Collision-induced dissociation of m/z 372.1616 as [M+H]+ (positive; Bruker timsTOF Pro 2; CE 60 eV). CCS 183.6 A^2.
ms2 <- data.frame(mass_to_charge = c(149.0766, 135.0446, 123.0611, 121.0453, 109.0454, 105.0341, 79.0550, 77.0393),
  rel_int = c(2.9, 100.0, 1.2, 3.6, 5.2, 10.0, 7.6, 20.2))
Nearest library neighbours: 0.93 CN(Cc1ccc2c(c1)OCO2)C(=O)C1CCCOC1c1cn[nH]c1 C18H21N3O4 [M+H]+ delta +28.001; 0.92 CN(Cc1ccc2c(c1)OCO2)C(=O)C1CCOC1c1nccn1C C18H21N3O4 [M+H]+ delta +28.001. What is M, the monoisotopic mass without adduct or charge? 371.1533. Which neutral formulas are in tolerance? C18H23F2NO5 (-0.3 ppm), C13H29N3O5S2 (-1.5 ppm), C21H22FNO4 (+2.8 ppm), C15H23FN5O3P (+5.6 ppm); 76 CHNOPSFCl formulas within 10 ppm. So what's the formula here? C21H22FNO4. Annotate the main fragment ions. 135.0446 C8H7O2+, 121.0453 C8H6F+, 109.0454 C7H6F+. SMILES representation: CN(Cc1ccc2c(c1)OCO2)C(=O)C1(c2ccc(F)cc2)CCOCC1.
